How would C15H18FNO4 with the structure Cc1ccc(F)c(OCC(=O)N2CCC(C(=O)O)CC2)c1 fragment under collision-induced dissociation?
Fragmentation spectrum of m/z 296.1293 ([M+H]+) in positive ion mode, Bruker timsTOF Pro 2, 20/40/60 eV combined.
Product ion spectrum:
+++ [>30%] at m/z 82.065 [C5H8N+] / 128.071 [C6H10NO2+] / 296.130 [C15H19FNO4+].
++ [5-30%] at m/z 84.081 [C5H10N+] / 86.060 [C4H8NO+] / 109.045 [C7H6F+] / 112.076 [C6H10NO+] / 114.055 [C5H8NO2+] / 126.092 [C7H12NO+] / 130.086 [C6H12NO2+] / 139.056 [C8H8FO+] / 142.087 [C7H12NO2+] / 156.066 / 170.082 / 171.090 [C8H13NO3+] / 250.124 [C14H17FNO2+].
